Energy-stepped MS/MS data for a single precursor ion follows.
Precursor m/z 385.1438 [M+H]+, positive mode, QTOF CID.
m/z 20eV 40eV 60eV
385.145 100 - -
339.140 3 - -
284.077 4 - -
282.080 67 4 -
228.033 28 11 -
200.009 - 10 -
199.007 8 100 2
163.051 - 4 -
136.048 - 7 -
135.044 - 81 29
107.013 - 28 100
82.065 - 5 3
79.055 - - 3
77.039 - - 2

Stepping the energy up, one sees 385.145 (C17H25N2O6S+) lose its lead to 107.013 (C6H3O2+).
Q: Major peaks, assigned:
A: 282.080 C13H16NO4S+, 228.033 C9H10NO4S+, 199.007 C8H7O4S+, 135.044 C8H7O2+, 107.013 C6H3O2+
Q: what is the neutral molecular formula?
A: C17H24N2O6S
Q: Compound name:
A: 2-{[1-(2,3-dihydro-1,4-benzodioxine-5-sulfonyl)piperidin-4-yl](ethyl)amino}acetic acid
Q: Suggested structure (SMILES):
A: CCN(CC(=O)O)C1CCN(S(=O)(=O)c2cccc3c2OCCO3)CC1
